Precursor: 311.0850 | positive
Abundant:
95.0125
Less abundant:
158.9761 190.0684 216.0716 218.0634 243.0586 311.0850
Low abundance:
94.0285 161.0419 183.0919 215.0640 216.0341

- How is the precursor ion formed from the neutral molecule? [M+H]+
- What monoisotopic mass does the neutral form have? 310.0776
- Proposed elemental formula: C17H14N2O2S
- 2D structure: Cn1c2c(sc1=NC(=O)c1ccco1)CCc1ccccc1-2
- Which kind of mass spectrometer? Orbitrap ID-X
- Which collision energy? 45% (normalized)
